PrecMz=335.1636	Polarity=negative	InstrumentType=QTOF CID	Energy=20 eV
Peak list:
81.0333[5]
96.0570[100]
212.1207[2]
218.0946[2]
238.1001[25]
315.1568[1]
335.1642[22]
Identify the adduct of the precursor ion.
[M-H]-
Possible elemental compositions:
C15H21FN6O2 (-0.4 ppm), C14H28N2O5S (-3.0 ppm), C23H22F2 (+5.7 ppm), C15H24N6OS (-7.0 ppm); 38 CHNOPSFCl formulas within 10 ppm
What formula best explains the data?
C15H21FN6O2
Calculated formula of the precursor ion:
C15H20FN6O2-
Annotate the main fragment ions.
238.1001 C11H13FN3O2-; 96.0570 C4H6N3-; 81.0333 C5H5O-
Proposed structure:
C1(CNC(=O)Nc2ccnn2C)CC(F)CN1Cc1cc(C)no1
